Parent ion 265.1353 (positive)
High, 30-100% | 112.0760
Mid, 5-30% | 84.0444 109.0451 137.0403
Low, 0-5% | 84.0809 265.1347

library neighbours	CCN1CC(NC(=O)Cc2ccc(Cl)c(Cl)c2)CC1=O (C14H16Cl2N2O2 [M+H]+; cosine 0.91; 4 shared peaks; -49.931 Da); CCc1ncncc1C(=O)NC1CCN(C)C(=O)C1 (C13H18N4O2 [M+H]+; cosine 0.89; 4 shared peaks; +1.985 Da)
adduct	[M+H]+
formula	C14H17FN2O2
fragments	137.0403 C8H6FO+; 112.0760 C6H10NO+; 109.0451 C7H6F+; 84.0444 C4H6NO+
groups	amide; lactam; benzene ring; aryl fluoride
smiles	CCN1CC(NC(=O)c2ccc(C)c(F)c2)CC1=O
instrument	Bruker timsTOF Pro 2
collision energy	20/40/60 eV combined
ccs	162.6
